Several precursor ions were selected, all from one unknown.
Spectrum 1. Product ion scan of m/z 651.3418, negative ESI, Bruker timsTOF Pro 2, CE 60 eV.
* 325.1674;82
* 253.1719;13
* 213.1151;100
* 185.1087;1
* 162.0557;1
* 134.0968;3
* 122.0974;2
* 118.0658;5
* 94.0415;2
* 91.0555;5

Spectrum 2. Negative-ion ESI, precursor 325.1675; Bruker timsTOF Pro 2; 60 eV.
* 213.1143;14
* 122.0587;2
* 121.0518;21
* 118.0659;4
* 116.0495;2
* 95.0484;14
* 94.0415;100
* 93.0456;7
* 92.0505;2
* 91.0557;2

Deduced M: 326.1745 from 651.3418 as [2M-H]-; 326.1748 from 325.1675 as [M-H]-.
Q: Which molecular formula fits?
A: C18H22N4O2
Q: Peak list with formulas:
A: from the [2M-H]- precursor, 325.1674 C18H21N4O2-, 213.1151 C12H13N4-, 134.0968 C9H12N-, 118.0658 C8H8N-, 91.0555 C7H7-
Q: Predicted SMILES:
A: CC1CC(n2nnc3c2CN(Cc2cccc(C(=O)O)c2)CC3)C1
Q: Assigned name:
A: 3-{[3-(3-methylcyclobutyl)-3H,4H,5H,6H,7H-[1,2,3]triazolo[4,5-c]pyridin-5-yl]methyl}benzoic acid
